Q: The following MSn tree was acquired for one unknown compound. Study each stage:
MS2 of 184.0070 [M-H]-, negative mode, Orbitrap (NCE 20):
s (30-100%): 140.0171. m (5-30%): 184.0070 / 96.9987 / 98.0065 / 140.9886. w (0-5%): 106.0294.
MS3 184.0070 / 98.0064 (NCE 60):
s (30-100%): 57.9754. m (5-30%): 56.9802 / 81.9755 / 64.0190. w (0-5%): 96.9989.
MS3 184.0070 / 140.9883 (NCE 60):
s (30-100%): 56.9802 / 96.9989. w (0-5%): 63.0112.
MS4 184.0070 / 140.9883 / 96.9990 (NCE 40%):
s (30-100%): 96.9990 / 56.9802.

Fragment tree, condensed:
C7H6NO3S-, minus C3H2O3 gives C4H4NS-
C7H6NO3S-, minus C2H3O gives C5H3NO2S-, minus CO2 gives C4H3NS-
Based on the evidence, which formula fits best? C7H7NO3S
Class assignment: Organic nitrogen compounds > Organonitrogen compounds > N-arylamides
Can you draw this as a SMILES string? CC(=O)Nc1ccc(C(=O)O)s1
